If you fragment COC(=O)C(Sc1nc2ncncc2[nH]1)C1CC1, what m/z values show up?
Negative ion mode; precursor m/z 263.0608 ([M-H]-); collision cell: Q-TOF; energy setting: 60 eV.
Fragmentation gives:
big peaks (30-100%) at m/z 95.979,119.036 [C5H3N4-],122.990,148.993 [C5HN4S-],150.001,151.008 [C5H3N4S-].
mid-size peaks (5-30%) at m/z 92.026,143.036.
